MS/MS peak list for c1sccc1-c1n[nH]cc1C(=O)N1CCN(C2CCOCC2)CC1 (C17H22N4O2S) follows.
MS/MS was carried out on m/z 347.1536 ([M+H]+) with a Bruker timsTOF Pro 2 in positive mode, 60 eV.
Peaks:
m/z 134.008,100% "C7H4NS+";136.967,11%;145.088,8%;177.012,37% "C8H5N2OS+";197.180,10%;212.099,3%;240.102,3%.
